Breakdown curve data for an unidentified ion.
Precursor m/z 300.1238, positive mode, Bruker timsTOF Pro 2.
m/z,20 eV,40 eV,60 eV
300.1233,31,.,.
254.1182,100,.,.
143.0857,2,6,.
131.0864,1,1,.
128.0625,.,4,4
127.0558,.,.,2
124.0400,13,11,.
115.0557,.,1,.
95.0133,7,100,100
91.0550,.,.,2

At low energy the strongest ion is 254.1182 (C16H16NO2+), but at high energy 95.0133 (C5H3O2+) outgrows it.
1. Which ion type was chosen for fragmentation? [M+H]+
2. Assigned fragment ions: 254.1182 C16H16NO2+; 124.0400 C6H6NO2+; 95.0133 C5H3O2+
3. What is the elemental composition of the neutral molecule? C17H17NO4
4. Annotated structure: O=C(c1ccco1)N1CCC(C(=O)O)(c2ccccc2)CC1
